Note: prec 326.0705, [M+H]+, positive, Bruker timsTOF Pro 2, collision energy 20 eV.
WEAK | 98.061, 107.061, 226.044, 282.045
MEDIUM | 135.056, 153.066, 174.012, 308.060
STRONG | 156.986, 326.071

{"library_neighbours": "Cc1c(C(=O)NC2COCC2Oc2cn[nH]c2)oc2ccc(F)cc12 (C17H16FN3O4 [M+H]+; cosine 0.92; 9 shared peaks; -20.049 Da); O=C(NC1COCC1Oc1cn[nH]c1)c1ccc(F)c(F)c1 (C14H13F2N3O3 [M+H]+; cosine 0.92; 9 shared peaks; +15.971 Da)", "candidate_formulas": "C14H13ClFN3O3 (+0.9 ppm), C7H19Cl2FN5O2P (-1.6 ppm), C8H14ClFN7O2P (+4.0 ppm), C7H15F3N3O6P (-5.6 ppm); 79 CHNOPSFCl formulas within 10 ppm", "formula": "C14H13ClFN3O3", "precursor_ion": "C14H14ClFN3O3+", "fragments": "308.060 C14H12ClFN3O2+; 174.012 C7H6ClFNO+; 156.986 C7H3ClFO+; 153.066 C7H9N2O2+; 107.061 C6H7N2+", "smiles": "O=C(NC1COCC1Oc1cn[nH]c1)c1cccc(F)c1Cl"}
